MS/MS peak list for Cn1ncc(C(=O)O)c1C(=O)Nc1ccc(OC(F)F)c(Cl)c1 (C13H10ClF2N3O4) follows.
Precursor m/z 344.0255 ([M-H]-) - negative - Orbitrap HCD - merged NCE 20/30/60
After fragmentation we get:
# strong (> 30 %)
300.035, 167.985
# medium (5–30 %)
344.025, 54.034, 81.045, 217.982
# weak (≤ 5 %)
249.030, 149.975
